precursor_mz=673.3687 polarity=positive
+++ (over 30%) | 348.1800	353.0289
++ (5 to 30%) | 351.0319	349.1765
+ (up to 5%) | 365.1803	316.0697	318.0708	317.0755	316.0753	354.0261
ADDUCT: [2M+Na]+
FORMULA: C18H23N5O
INSTRUMENT: Bruker timsTOF Pro 2
COLLISION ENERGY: 20 eV
CCS: 249.2
